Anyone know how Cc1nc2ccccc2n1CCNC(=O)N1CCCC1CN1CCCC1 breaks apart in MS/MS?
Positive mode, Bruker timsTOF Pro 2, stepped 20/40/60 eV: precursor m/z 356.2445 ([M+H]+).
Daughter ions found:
- S [>30%]: 356.246 [C20H30N5O+], 202.098 [C11H12N3O+], 155.155 [C9H19N2+], 153.103 [C8H13N2O+]
- M [5-30%]: 224.176 [C12H22N3O+], 133.077 [C8H9N2+], 84.081 [C5H10N+]
